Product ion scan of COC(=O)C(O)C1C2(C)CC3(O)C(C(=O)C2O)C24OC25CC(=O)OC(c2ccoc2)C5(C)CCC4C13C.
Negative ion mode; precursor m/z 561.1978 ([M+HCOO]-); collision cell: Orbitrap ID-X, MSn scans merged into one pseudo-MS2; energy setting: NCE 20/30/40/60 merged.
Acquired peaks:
121.0658 (77), 122.0373 (230), 135.0451 (271), 137.0608 (549), 149.0607 (161), 209.0814 (156), 237.0760 (84), 245.0808 (999), 299.0909 (47), 347.1269 (51), 483.1641 (61), 515.1903 (116)
